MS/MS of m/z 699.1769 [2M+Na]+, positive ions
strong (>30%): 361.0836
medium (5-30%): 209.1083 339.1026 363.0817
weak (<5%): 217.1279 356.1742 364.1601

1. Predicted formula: C15H18N2O5S
2. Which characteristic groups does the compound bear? carboxylic acid, methoxy, sulfonamide, benzene ring, pyridine
3. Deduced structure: c12ncccc1c(OC)ccc2S(=O)(=O)NC(C(=O)O)C(C)C
4. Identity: (2S)-2-(5-methoxyquinoline-8-sulfonamido)-3-methylbutanoic acid
5. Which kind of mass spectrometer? Bruker timsTOF Pro 2
6. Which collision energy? 40 eV
7. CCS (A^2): 253.9
